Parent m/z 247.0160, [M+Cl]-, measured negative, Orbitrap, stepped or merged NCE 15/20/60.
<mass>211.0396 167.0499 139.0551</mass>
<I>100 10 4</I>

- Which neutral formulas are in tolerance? C8H8F4O2 (+2.6 ppm), C13H8O3 (-3.5 ppm), C6H5FN6O2 (+3.8 ppm), C5H10ClFN4O2 (-4.9 ppm); 9 CHNOPSFCl formulas within 5 ppm
- Elemental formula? C13H8O3
- Which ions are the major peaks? 211.0396 C13H7O3-, 167.0499 C12H7O-
- Class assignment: Phenylpropanoids and polyketides / Coumarins and derivatives
- State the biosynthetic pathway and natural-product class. Shikimates and Phenylpropanoids / Coumarins
- Which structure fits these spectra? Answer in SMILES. O=c1oc2cc(O)ccc2c2ccccc12
- What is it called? urolithin B
- What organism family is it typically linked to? Lythraceae
